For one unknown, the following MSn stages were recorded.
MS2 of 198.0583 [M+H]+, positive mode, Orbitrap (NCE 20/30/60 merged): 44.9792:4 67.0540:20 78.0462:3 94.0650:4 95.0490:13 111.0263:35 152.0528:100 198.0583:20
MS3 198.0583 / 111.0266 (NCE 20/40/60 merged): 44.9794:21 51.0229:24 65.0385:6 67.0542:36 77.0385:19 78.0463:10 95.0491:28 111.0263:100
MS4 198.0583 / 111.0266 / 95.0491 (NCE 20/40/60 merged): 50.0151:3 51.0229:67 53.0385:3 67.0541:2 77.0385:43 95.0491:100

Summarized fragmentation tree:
C9H12NO2S+, minus C3H5NO2 gives C6H7S+
{"formula": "C9H11NO2S", "smiles": "Cc1nc2c(s1)CCCC2C(=O)O"}
